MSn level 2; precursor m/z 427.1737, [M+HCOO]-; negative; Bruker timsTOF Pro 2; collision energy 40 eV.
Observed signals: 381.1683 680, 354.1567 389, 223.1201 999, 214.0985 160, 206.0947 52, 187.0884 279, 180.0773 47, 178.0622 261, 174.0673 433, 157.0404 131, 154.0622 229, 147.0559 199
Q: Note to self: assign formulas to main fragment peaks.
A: 381.1683 C19H21N6O3-, 354.1567 C18H20N5O3-, 223.1201 C10H15N4O2-, 214.0985 C12H12N3O-, 187.0884 C11H11N2O-, 178.0622 C8H8N3O2-, 174.0673 C9H8N3O-, 154.0622 C6H8N3O2-
Q: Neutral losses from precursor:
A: CH2O2 (formic acid from the adduct) to 381.1683
Q: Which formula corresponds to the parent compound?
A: C19H22N6O3
Q: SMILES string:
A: Cn1c(N2CCC(NC(=O)Cc3cnn4ccccc34)C2)cc(=O)n(C)c1=O
